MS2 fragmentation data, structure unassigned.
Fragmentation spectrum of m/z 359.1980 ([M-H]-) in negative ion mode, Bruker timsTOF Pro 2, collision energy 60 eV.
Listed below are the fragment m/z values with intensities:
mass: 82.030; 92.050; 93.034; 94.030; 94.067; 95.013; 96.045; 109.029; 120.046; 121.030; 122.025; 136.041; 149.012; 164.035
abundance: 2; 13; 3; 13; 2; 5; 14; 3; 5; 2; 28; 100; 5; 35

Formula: C20H28N2O4
Smiles: C12CCC(C1)CC21CN(C(=O)Cn2c(C)cc(O)cc2=O)CC(C)(C)O1
